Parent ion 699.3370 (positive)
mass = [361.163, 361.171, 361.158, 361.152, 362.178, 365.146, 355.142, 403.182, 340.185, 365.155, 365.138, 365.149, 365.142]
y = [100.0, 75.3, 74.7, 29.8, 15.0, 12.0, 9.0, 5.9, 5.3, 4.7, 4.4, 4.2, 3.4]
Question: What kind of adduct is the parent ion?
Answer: [2M+Na]+
Question: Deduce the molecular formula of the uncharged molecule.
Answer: C19H22N4O2
Question: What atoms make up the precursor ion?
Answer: C38H44N8NaO4+
Question: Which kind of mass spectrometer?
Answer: Bruker timsTOF Pro 2
Question: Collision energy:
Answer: 20 eV
Question: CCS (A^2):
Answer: 252.7
